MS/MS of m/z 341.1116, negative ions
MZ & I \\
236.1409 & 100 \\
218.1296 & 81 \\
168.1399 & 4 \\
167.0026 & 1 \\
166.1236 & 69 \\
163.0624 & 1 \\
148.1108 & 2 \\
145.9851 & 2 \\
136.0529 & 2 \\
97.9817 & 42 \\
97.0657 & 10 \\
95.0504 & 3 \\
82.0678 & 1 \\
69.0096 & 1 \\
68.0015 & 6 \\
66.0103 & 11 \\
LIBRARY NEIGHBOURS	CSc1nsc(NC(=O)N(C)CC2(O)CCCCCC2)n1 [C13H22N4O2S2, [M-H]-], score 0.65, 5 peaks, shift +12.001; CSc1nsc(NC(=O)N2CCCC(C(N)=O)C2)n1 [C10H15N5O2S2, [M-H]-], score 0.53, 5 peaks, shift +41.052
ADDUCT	[M-H]-
FORMULA	C14H22N4O2S2
SMILES	CSc1nsc(NC(=O)N2CCCC2C2CCCCC2O)n1
NAME	2-(2-hydroxycyclohexyl)-N-[3-(methylsulfanyl)-1,2,4-thiadiazol-5-yl]pyrrolidine-1-carboxamide
INSTRUMENT	Bruker timsTOF Pro 2
COLLISION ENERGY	60 eV
CCS	184.3
